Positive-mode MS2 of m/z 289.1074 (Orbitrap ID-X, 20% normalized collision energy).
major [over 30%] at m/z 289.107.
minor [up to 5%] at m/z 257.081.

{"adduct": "[M+H]+", "neutral_mass": "288.0998", "formula": "C16H16O5", "class": "Coumarins and derivatives / Pyranocoumarins", "np_class": "Shikimates and Phenylpropanoids / Coumarins / Pyranocoumarins", "smiles": "COc1c2c(c(OC)c3oc(=O)ccc13)OC(C)(C)C=C2", "name": "Racemosin", "main_genus": "Atalantia"}
